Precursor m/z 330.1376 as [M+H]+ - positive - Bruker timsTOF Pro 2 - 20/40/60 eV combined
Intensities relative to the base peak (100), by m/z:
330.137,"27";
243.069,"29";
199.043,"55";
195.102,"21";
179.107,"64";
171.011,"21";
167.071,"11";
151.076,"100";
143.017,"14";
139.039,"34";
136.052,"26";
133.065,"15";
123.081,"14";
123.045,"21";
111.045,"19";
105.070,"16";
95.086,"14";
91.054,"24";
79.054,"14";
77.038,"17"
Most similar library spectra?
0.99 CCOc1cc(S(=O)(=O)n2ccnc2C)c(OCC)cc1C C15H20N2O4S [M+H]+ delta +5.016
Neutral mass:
329.1297
Possible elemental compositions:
C15H23NO5S (+1.9 ppm), C16H19N5OS (-2.2 ppm), C16H25ClNO2P (-2.5 ppm), C14H24N3O2PS (-7.2 ppm); 45 CHNOPSFCl formulas within 10 ppm
Predicted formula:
C15H23NO5S
Which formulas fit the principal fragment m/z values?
243.069 C11H15O4S+, 199.043 C9H11O3S+, 179.107 C11H15O2+, 151.076 C9H11O2+, 77.038 C6H5+
Determine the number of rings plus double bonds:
5
Canonical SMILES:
O(CC)c1cc(S(=O)(=O)N2CCOCC2)c(OCC)cc1C
